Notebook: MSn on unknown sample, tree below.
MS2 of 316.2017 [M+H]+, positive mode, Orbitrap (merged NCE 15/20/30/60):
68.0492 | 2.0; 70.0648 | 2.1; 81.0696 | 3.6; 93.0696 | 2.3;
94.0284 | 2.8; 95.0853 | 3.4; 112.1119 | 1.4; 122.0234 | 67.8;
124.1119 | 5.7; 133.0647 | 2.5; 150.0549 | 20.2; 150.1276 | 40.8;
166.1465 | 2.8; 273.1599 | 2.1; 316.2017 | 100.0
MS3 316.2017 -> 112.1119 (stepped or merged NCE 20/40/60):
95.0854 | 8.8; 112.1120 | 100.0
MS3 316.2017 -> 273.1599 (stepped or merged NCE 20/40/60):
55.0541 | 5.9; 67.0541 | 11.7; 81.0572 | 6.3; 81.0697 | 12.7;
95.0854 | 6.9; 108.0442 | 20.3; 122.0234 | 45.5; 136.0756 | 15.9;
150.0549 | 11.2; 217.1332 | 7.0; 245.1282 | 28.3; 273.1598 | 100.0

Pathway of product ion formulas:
C18H26N3O2+ -(C11H12N2O2)-> C7H14N+
C18H26N3O2+ -(C2H5N)-> C16H21N2O2+
FORMULA: C18H25N3O2
SMILES: CCOc1ccc(C(=O)N2CC(N3CC4CCCC4C3)C2)cn1
